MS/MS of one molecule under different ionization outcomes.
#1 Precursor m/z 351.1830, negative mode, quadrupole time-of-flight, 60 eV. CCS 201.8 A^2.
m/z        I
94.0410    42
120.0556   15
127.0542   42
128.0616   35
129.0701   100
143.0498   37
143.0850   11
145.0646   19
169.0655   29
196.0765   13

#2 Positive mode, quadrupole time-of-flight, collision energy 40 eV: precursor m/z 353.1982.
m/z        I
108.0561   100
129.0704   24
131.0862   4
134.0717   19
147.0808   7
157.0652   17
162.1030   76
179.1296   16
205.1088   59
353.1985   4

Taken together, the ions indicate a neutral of 352.1903 from 351.1830 as [M-H]-; 352.1909 from 353.1982 as [M+H]+.
formula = C20H24N4O2
fragments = from the [M-H]- precursor, 143.0498 C10H7O-; 129.0701 C10H9-; 128.0616 C10H8-; 127.0542 C10H7-; 94.0410 C4H4N3-
smiles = O=C(NC1CCN(c2cccnn2)CC1)C1(O)CCc2ccccc2C1
